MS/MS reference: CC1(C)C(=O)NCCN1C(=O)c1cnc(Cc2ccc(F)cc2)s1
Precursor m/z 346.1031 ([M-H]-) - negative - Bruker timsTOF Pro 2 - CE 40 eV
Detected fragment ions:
DOMINANT, >30%: [192.028 [C10H7FNS-]]
INTERMEDIATE, 5-30%: [134.042; 134.044; 192.033]
